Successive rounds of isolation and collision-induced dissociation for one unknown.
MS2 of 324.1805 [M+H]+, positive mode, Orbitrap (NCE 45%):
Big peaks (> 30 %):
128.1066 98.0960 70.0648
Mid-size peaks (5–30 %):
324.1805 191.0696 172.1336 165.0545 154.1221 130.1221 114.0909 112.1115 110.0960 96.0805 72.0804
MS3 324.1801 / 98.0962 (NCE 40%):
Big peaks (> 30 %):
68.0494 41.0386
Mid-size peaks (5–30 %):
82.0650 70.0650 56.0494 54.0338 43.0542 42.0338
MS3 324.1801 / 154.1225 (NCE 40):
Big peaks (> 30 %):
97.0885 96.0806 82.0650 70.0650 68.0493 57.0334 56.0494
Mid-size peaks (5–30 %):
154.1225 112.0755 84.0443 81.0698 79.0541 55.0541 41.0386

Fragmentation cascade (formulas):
C17H26NO5+, minus C11H14O5 gives C6H12N+
C17H26NO5+, minus C8H10O4 gives C9H16NO+
Formula	C17H25NO5
Smiles	COC(=O)c1ccc(OCC(O)CN2CC(C)OC(C)C2)cc1
